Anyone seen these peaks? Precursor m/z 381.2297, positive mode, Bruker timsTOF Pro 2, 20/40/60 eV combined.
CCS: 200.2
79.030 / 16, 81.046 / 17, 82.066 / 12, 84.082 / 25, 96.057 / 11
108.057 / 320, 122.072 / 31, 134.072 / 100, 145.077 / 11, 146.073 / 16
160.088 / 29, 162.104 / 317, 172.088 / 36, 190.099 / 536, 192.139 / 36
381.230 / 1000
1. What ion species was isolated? [M+H]+
2. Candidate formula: C22H28N4O2
3. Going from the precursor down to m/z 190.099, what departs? C12H17NO
4. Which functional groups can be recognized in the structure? amide, benzene ring, piperidine
5. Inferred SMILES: Cc1ccc(OC2CCN(C(=O)C3CCN(c4cnccn4)CC3)CC2)cc1
6. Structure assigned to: 2-{4-[4-(4-methylphenoxy)piperidine-1-carbonyl]piperidin-1-yl}pyrazine
